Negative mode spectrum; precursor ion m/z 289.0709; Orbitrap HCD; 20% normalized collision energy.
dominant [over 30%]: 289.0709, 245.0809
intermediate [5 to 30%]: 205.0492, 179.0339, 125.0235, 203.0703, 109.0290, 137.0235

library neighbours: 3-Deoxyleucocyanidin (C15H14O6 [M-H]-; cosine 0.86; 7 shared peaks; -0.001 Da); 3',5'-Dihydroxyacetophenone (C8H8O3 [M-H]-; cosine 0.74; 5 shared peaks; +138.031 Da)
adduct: [M-H]-
formula: C15H14O6
class: Flavans
np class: Shikimates and Phenylpropanoids / Flavonoids
groups: phenol, alcohol, benzene ring
smiles: Oc1cc(O)c2c(c1)OC(c1ccc(O)c(O)c1)C(O)C2
